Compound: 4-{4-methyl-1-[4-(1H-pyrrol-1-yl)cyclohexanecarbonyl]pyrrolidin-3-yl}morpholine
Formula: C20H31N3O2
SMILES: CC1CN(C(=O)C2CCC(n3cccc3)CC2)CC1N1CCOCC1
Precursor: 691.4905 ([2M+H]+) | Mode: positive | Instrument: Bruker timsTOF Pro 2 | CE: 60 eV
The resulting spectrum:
{"mz": [346.2497, 279.2081, 176.1082, 171.1496, 192.1401, 84.0814, 148.1132, 259.1819, 86.0600, 129.1027, 110.0591, 154.1211],
 "intensity": [999, 812, 671, 653, 301, 170, 114, 78, 45, 40, 36, 32],
 "ion": ["C20H32N3O2+", "C16H27N2O2+", "C11H14NO+", "C9H19N2O+", "C12H18NO+", "C5H10N+", "C10H14N+", "C16H23N2O+", "C4H8NO+", "C6H13N2O+", "C6H8NO+", "C9H16NO+"]}
CCS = 257.9
